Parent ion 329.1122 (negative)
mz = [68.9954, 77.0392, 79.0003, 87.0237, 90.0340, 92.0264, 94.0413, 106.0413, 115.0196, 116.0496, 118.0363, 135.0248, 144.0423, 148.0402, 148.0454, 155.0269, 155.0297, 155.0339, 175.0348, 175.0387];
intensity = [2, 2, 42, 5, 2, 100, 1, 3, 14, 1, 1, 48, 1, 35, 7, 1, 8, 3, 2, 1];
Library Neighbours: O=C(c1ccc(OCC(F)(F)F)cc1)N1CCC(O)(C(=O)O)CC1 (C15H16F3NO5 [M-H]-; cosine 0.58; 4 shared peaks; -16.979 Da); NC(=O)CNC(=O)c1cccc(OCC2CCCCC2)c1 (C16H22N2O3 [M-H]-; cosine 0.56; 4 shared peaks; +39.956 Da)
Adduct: [M-H]-
Formula: C15H17F3N2O3
Precursor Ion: C15H16F3N2O3-
Fragments: 148.0402 C8H6NO2-, 135.0248 C8H4FO-, 106.0413 C7H6O-, 92.0264 C6H4O-, 87.0237 C7H3-, 79.0003 C2HF2O-
Smiles: O=C1CCCC(CNC(=O)c2cccc(OCC(F)(F)F)c2)N1
Instrument: Bruker timsTOF Pro 2
Collision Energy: 60 eV
Ccs: 180.9
